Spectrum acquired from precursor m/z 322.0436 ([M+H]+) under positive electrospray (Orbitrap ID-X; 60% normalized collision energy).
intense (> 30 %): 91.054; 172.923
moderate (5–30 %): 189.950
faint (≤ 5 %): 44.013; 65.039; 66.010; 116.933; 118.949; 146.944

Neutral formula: C15H16BrNO2. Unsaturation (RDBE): 8. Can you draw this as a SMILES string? CC(CCc1ccccc1)NC(=O)c1ccc(Br)o1.
